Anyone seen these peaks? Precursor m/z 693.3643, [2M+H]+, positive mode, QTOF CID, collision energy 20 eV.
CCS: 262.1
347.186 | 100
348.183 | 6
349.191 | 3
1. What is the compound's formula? C21H22N4O
2. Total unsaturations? 13
